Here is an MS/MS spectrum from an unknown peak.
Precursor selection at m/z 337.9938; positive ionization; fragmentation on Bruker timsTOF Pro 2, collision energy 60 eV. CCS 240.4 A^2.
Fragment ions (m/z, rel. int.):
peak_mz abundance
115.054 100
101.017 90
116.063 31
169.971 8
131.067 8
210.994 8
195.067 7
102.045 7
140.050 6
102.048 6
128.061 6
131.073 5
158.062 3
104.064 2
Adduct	[M+H]+
Neutral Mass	336.9884
Precursor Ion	C13H13BrN3OS+
Fragments	210.994 C11H3N2OS+; 169.971 C7H7Br+; 116.063 C9H8+; 115.054 C9H7+; 101.017 C3H5N2S+
Formula	C13H12BrN3OS
Rdbe	9
Groups	amide; benzene ring; aryl bromide
Smiles	Cc1nnsc1C(=O)NC1(c2cccc(Br)c2)CC1
